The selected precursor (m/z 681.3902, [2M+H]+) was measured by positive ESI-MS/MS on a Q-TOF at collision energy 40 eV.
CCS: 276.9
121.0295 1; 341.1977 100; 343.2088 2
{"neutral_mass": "340.1899", "formula": "C19H24N4O2", "precursor_ion": "C38H49N8O4+", "fragments": "341.1977 C19H25N4O2+", "groups": "amide; benzene ring", "smiles": "CC(C)c1nnc2n1CCN(C(=O)c1ccc(OCC3CC3)cc1)C2", "name": "7-[4-(cyclopropylmethoxy)benzoyl]-3-(propan-2-yl)-5H,6H,7H,8H-[1,2,4]triazolo[4,3-a]pyrazine"}
